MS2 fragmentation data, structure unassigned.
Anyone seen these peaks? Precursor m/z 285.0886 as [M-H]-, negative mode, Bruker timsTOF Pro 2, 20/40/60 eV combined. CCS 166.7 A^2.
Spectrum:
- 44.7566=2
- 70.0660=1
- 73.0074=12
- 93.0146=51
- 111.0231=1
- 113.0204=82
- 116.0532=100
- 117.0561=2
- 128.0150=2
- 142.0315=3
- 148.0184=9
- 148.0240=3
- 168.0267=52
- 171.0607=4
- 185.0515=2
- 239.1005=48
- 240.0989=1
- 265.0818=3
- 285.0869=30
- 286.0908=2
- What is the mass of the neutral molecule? 286.0951
- Molecular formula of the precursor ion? C13H15F2N2OS-
- Label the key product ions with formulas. 239.1005 C12H13F2N2O-, 168.0267 C8H4F2NO-, 116.0532 C5H10NS-, 113.0204 C6H3F2-, 93.0146 C6H2F-
- Deduce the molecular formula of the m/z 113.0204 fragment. C6H3F2-
- What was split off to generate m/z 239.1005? CH2S
- Anyone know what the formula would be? C13H16F2N2OS
- rdbe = 6
- Which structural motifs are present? urea, thioether, benzene ring, aryl fluoride
- Molecular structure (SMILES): O=C(NCc1cc(F)ccc1F)NC1CCSCC1
